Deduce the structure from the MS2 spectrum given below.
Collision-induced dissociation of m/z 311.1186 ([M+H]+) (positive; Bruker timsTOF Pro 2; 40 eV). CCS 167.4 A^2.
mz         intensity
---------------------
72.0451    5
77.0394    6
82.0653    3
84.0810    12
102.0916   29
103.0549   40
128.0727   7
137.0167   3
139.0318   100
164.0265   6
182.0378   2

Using [M+H]+, the arithmetic 311.1186 - 1.0073 gives 310.1113 Da for M.
47 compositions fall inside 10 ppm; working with C15H19ClN2O3 (+9.4 ppm; RDBE 7).
How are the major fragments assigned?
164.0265 C9H7ClN+, loss of C6H13NO3
139.0318 C8H8Cl+, loss of C7H12N2O3
128.0727 C6H10NO2+, loss of C9H10ClNO
103.0549 C8H7+, loss of C7H13ClN2O3
102.0916 C5H12NO+, loss of C10H8ClNO2
84.0810 C5H10N+, loss of C10H10ClNO3
77.0394 C6H5+, loss of C9H15ClN2O3; phenyl
72.0451 C3H6NO+, loss of C12H14ClNO2
Substructures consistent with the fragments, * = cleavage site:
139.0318 *CCc1ccccc1Cl
128.0727 *C(=O)N1CCOC(C)C1
103.0549 *CCc1ccccc1*
102.0916 *N1CCOC(C)C1
Conclusion: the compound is CC1CN(C(=O)C(=O)NCCc2ccccc2Cl)CCO1, formula C15H19ClN2O3.
A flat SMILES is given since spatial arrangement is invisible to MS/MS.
